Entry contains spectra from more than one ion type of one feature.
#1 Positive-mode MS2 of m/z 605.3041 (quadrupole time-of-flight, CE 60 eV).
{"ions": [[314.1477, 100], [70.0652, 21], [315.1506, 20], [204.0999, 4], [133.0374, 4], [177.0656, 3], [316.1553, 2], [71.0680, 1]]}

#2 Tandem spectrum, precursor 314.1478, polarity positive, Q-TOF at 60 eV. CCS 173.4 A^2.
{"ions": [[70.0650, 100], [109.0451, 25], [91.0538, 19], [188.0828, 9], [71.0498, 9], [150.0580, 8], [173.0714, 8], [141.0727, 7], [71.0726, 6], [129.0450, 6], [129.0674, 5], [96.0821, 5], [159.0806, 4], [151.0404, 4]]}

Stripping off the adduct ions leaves 291.1574 from 605.3041 as [2M+Na]+; 291.1586 from 314.1478 as [M+Na]+.
Based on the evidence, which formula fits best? C15H21N3O3
Formula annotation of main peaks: from the [M+Na]+ precursor, 188.0828 C10H10N3O+; 129.0450 C8H5N2+; 71.0726 C4H9N+; 71.0498 C4H7O+; 70.0650 C4H8N+
In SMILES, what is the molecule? O=C(CC1CCCO1)N1CCCC1c1noc(C2CC2)n1
